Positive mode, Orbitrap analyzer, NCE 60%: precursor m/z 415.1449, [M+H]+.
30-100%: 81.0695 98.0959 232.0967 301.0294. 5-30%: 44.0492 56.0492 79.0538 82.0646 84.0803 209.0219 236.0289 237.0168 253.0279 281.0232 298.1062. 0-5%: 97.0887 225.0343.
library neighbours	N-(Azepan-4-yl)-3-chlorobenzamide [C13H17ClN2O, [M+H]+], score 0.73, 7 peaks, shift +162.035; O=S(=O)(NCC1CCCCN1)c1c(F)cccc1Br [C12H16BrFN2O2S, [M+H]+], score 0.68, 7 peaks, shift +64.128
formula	C17H20F6N2O3
fragments	301.0294 C11H7F6O3+; 232.0967 C13H14NO3+; 98.0959 C6H12N+; 81.0695 C6H9+; 79.0538 C6H7+
diagnostic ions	84.0803 = tetrahydropyridinium (piperidine type)
class	Benzene and substituted derivatives / Benzoic acids and derivatives
groups	amide, secondary amine, benzene ring, piperidine, trifluoromethyl
smiles	O=C(NCC1CCCCN1)c1cc(OCC(F)(F)F)ccc1OCC(F)(F)F
name	flecainide
